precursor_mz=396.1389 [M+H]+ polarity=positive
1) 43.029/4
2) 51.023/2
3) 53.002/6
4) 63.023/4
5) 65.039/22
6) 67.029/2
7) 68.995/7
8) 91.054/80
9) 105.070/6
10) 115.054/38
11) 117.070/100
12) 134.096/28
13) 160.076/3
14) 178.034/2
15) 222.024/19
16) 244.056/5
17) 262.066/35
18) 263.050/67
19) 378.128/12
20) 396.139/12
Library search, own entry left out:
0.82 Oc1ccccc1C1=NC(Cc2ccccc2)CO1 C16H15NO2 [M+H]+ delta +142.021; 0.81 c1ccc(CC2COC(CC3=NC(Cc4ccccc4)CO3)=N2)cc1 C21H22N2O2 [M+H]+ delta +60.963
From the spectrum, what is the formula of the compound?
C16H16F3N7O2
Which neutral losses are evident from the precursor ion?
H2O (water) to 378.128
What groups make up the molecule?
amide, alcohol, benzene ring, trifluoromethyl
SMILES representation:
Cc1nc(C(=O)NC(CO)Cc2ccccc2)nn1-c1n[nH]c(C(F)(F)F)n1
Instrument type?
Orbitrap ID-X, MSn scans merged into one pseudo-MS2
Collision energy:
NCE 20/30/40/60 merged
